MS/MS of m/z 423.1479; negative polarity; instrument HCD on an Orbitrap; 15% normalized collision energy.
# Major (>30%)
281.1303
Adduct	[M+Cl]-
Formula	C24H24N2O3
Fragments	281.1303 C17H17N2O2-
Groups	amide, phenol, benzene ring
Smiles	CN(Cc1ccc(O)cc1)C(=O)CC(NC(=O)c1ccccc1)c1ccccc1
